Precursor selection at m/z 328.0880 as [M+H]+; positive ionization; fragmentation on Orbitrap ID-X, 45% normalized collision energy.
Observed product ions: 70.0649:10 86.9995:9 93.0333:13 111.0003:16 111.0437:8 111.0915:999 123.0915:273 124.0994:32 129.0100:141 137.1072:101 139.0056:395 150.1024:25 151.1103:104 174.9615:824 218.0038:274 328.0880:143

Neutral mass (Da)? 327.0808. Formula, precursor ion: C14H19ClN3O2S+. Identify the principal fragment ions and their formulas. 218.0038 C8H9ClNO2S+, 174.9615 C6H4ClO2S+, 151.1103 C8H13N3+, 123.0915 C7H11N2+, 111.0915 C6H11N2+. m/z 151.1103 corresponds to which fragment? C8H13N3+. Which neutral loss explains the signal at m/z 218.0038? C6H10N2. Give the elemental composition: C14H18ClN3O2S. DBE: 7. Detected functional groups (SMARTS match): sulfonamide, benzene ring, pyrazole, aryl chloride. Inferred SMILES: Cc1nn(CCNS(=O)(=O)c2ccc(Cl)cc2)c(C)c1C. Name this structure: [(4-chlorophenyl)sulfonyl][2-(3,4,5-trimethylpyrazolyl)ethyl]amine.
